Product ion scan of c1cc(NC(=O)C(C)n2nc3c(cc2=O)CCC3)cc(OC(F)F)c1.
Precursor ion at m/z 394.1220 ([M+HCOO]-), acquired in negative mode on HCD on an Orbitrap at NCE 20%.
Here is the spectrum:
44.9980 7
135.0567 3 C7H7N2O-
163.0880 20 C9H11N2O-
348.1177 100 C17H16F2N3O3-
